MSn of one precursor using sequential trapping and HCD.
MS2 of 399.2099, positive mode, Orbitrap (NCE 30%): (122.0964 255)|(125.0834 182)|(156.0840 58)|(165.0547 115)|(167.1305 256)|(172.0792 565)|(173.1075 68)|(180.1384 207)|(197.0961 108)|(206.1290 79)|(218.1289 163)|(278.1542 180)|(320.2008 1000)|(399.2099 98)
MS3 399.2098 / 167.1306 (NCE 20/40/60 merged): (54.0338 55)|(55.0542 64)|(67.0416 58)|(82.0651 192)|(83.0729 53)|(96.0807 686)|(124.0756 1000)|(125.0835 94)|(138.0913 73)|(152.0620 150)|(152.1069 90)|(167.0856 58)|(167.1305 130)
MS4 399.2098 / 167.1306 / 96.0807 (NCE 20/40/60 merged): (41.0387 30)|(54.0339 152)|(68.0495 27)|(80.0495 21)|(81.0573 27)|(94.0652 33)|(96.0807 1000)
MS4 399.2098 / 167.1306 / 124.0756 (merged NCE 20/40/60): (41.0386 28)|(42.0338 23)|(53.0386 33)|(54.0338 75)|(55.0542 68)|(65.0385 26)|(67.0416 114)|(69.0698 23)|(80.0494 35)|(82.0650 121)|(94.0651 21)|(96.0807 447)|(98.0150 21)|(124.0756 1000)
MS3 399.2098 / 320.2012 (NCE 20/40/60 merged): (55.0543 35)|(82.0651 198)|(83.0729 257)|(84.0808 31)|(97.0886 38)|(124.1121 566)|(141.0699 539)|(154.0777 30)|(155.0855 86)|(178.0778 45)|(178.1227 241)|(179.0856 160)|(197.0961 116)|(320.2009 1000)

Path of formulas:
C23H31N2O2S+, minus C13H14NOS gives C10H17NO+, minus C4H7O gives C6H10N+
C23H31N2O2S+, minus C13H14NOS gives C10H17NO+, minus C3H7 gives C7H10NO+
C23H31N2O2S+, minus CH5NOS gives C22H26NO+
Adduct: [M+H]+
Formula: C23H30N2O2S
Smiles: CN=S1(=O)CCCC2(CCCN2C(=O)CCCc2ccc3ccccc3c2)C1
